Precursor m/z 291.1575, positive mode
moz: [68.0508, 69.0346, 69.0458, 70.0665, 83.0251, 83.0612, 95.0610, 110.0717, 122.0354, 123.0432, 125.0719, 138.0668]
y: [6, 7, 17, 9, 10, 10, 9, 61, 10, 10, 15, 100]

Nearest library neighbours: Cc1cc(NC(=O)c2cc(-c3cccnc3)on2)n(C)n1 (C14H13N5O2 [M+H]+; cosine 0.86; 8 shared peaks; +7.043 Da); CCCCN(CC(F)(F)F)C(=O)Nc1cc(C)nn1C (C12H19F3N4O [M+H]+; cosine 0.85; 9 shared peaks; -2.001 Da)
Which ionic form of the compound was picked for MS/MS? [M+H]+
Formula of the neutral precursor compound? C13H18N6O2
Resolved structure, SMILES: Cc1noc(C2CCN(C(=O)Nc3cc(C)n(C)n3)C2)n1
Which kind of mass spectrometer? Bruker timsTOF Pro 2
Which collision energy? 60 eV
Collision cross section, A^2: 172.7
